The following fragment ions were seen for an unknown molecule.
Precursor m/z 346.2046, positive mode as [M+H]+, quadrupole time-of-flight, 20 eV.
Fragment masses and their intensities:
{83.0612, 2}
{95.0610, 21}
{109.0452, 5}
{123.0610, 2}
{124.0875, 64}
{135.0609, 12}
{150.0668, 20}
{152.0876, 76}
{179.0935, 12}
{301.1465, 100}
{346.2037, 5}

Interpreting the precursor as [M+H]+ gives M = 346.2046 - 1.0073, i.e. 345.1973 Da.
Accurate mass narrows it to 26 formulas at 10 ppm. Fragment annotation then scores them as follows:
C15H25F2N5O2 -0.9 ppm, 68%
C16H29FN3O2P -2.4 ppm, 64%
C18H24FN5O +2.4 ppm, 99%
C21H23N5 +5.7 ppm, 59%
C15H28FN5OS -7.3 ppm, 68%
The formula C18H24FN5O best accounts for the observed fragments, at +2.4 ppm and RDBE 9.
Candidate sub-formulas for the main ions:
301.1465 C16H18FN4O+, loss of dimethylamine or ethylamine (C2H7N)
179.0935 C8H11N4O+, loss of C10H14FN
152.0876 C9H11FN+, loss of C9H14N4O
150.0668 C7H8N3O+, loss of C11H17FN2
135.0609 C9H8F+, loss of C9H17N5O
124.0875 C6H10N3+, loss of C12H15FN2O
109.0452 C7H6F+, loss of C11H19N5O; fluorobenzyl
Compound: 1-[2-(dimethylamino)-2-(1-methyl-1H-pyrazol-4-yl)ethyl]-3-[(1R,2S)-2-(4-fluorophenyl)cyclopropyl]urea. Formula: C18H24FN5O. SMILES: c1nn(C)cc1C(CNC(=O)NC1CC1c1ccc(F)cc1)N(C)C.
